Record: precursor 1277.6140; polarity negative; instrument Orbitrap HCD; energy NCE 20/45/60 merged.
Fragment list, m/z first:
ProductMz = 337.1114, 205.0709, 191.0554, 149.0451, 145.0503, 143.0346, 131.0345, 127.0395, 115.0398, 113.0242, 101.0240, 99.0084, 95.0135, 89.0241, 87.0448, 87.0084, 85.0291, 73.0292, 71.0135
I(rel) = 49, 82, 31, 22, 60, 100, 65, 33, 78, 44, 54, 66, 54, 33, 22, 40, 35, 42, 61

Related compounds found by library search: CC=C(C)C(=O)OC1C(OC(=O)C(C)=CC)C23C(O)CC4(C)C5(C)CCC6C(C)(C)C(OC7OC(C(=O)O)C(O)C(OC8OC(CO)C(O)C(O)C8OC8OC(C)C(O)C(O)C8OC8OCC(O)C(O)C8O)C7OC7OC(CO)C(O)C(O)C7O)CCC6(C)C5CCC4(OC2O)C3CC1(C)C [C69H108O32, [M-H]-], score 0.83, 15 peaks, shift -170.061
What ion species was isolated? [M-H]-
Neutral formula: C61H98O28
Which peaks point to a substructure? 113.0242 = hexuronic-acid or hexose ring fragment
Is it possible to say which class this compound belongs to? Lipids and lipid-like molecules > Prenol lipids > Terpene glycosides
Present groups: carboxylic acid, ester, alcohol, glycoside
Tentative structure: O=C(C)OC1CC2(C)C3(C)CCC4C(C)(C)C(OC5OC(C(=O)O)C(O)C(OC6OC(CO)C(O)C(O)C6OC6OC(C)C(O)C(O)C6OC6OCC(O)(CO)C6O)C5OC5OC(CO)C(O)C(O)C5O)CCC4(C)C3CCC23OCC12CCC(C)(C)CC23
